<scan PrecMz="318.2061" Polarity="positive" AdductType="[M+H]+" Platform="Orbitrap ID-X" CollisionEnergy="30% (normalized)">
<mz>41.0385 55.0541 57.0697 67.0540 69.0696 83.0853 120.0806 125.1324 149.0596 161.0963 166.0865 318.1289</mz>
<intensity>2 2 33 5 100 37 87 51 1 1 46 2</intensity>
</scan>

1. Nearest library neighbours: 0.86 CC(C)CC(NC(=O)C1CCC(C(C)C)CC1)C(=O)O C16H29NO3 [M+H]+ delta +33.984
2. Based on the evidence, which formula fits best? C19H27NO3
3. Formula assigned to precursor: C19H28NO3+
4. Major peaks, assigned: 125.1324 C9H17+, 120.0806 C8H10N+, 69.0696 C5H9+
5. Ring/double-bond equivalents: 7
6. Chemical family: Carboxylic acids and derivatives / Amino acids, peptides, and analogues
7. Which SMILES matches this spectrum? CC(C)C1CCC(C(=O)NC(Cc2ccccc2)C(=O)O)CC1
8. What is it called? nateglinide
